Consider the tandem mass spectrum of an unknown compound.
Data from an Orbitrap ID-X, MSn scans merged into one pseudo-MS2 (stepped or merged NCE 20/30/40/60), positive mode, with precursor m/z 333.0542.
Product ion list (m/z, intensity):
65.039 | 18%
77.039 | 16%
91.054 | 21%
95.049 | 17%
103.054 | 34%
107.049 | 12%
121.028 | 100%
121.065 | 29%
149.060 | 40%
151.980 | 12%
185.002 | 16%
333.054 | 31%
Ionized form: [M+H]+. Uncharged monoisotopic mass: 332.0467. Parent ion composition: C15H13N2O5S+. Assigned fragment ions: 185.002 C6H5N2O3S+; 149.060 C9H9O2+; 121.065 C8H9O+; 121.028 C7H5O2+; 103.054 C8H7+; 95.049 C6H7O+; 91.054 C7H7+; 65.039 C5H5+. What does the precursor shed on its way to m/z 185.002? C9H8O2. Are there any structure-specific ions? 77.039 = phenyl. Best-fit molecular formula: C15H12N2O5S. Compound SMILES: O=c1c2sccc2n(CC2COc3ccccc3O2)c(=O)n1O.
